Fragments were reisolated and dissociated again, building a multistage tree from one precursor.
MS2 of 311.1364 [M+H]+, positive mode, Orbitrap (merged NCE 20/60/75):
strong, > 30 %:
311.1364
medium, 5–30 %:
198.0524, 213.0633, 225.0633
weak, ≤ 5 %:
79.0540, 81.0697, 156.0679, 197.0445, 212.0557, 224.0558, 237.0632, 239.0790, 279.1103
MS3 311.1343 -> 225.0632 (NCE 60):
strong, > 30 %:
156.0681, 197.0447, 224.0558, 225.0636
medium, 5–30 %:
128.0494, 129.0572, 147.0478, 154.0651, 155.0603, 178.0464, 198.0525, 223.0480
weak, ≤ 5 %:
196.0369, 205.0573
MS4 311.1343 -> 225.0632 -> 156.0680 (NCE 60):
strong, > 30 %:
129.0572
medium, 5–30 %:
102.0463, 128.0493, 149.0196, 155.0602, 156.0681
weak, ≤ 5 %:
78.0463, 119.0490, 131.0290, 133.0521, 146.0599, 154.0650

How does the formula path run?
C16H18F3N2O+ -(C5H10O)-> C11H8F3N2+ -(CF3)-> C10H8N2+
Formula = C16H17F3N2O
Smiles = OCC1CCCN(c2ccnc3cc(C(F)(F)F)ccc23)C1
